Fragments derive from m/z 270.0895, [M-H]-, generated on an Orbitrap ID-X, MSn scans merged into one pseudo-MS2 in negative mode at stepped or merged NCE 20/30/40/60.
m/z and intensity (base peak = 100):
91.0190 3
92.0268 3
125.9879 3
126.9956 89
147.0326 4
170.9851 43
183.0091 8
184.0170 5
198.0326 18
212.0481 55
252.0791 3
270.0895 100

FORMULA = C13H18ClNO3
FRAGMENTS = 212.0481 C10H11ClNO2-, 198.0326 C9H9ClNO2-, 126.9956 C6H4ClO-
SMILES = O=C(c1cc(Cl)ccc1O)N(CC)CC(C)(C)O
